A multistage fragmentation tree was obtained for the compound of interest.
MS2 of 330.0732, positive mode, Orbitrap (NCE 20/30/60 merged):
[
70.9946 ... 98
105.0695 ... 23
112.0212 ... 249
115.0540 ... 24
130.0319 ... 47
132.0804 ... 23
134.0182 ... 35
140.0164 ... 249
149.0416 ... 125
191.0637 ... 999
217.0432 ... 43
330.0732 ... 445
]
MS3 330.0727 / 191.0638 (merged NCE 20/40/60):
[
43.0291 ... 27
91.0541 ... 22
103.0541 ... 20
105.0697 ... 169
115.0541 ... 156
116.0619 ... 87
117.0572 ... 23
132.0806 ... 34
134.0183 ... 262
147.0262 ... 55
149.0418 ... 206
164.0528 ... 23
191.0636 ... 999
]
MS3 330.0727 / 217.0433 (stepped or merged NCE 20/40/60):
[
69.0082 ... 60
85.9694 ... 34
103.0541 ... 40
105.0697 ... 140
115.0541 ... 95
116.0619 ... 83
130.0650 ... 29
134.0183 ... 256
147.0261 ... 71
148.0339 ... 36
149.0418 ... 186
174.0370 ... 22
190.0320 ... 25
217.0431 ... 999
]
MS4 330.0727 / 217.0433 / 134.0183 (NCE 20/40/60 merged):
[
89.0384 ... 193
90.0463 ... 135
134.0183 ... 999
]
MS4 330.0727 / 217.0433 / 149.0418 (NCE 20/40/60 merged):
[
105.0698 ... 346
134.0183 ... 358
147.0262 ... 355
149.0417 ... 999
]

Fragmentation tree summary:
C16H16N3OS2+, minus C6H5NOS gives C10H11N2S+
C16H16N3OS2+, minus C5H7NS gives C11H9N2OS+
{"adduct": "[M+H]+", "formula": "C16H15N3OS2", "smiles": "Cc1nc(CC(=O)Nc2nc(-c3ccccc3)c(C)s2)cs1", "name": "2-(2-METHYL-1,3-THIAZOL-4-YL)-N-(5-METHYL-4-PHENYL-1,3-THIAZOL-2-YL)ACETAMIDE"}
